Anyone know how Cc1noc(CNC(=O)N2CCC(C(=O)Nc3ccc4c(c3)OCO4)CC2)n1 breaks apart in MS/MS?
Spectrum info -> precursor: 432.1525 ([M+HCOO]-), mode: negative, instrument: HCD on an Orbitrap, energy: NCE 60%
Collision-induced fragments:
Abundant (>30%): [247.1080,219.1131,218.1053,134.0242,108.0449,107.0371]
Less abundant (5-30%): [217.0975,201.1025,172.0759,136.0397,135.0319,118.0293,44.9977]
